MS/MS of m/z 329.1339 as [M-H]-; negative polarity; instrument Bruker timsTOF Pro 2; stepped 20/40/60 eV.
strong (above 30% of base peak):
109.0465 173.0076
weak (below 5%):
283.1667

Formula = C15H23FN2O3S
Fragments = 173.0076 C7H6FO2S-, 109.0465 C7H6F-
Smiles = CCN(CC(=O)NC(C)(C)C)S(=O)(=O)Cc1cccc(F)c1
